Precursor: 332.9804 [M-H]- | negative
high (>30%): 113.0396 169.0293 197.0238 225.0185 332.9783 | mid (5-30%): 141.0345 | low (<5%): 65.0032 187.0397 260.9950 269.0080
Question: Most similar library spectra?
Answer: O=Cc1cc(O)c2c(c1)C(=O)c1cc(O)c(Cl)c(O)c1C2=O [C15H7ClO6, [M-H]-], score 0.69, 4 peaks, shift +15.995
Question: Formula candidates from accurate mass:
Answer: C12H9F2O5PS (+0.1 ppm), C15H7ClO7 (-1.1 ppm), C7H9Cl2FN4O6 (-1.9 ppm), C10H4ClN8O2P (-2.0 ppm), C15H8FO4PS (+3.5 ppm); 57 CHNOPSFCl formulas within 5 ppm
Question: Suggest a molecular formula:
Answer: C15H7ClO7
Question: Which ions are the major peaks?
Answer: 225.0185 C13H5O4-
Question: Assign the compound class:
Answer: Anthracenecarboxylic acids and derivatives
Question: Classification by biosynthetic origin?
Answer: Polyketides; Polycyclic aromatic polyketides
Question: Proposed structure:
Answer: O=C(O)c1cc(O)c2c(c1)C(=O)c1cc(O)c(Cl)c(O)c1C2=O
Question: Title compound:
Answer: 2-chloroemodic acid
Question: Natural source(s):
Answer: Penicillium restrictum
Question: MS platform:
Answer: Orbitrap ID-X, MSn scans merged into one pseudo-MS2
Question: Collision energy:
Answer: stepped or merged NCE 20/40/60
